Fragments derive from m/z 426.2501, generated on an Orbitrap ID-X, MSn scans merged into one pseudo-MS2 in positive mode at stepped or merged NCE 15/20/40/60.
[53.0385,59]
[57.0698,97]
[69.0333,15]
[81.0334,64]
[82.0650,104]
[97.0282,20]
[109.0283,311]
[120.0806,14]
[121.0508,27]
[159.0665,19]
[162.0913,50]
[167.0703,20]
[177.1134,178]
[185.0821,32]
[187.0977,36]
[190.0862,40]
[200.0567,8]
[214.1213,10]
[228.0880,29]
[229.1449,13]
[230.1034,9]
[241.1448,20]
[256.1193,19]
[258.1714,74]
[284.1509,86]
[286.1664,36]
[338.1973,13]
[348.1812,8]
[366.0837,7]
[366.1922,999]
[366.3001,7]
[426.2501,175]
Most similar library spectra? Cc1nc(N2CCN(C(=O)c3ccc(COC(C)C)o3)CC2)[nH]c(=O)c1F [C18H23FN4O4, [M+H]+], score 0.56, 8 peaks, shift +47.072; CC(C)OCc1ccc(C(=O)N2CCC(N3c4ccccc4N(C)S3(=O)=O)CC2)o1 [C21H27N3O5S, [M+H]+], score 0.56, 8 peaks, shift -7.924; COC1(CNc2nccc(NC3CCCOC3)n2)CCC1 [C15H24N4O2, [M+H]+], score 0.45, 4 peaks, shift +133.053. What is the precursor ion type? [M+H]+. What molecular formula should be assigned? C23H31N5O3. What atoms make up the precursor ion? C23H32N5O3+. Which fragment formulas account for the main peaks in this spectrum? 366.1922 C20H24N5O2+; 284.1509 C15H18N5O+; 258.1714 C14H20N5+; 177.1134 C9H13N4+; 109.0283 C6H5O2+; 82.0650 C5H8N+; 81.0334 C5H5O+; 57.0698 C4H9+. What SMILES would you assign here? C1CN(C(=O)c2ccc(COC(C)C)o2)CCC1c1nnc2ccc(C(C)(C)C)nn12.
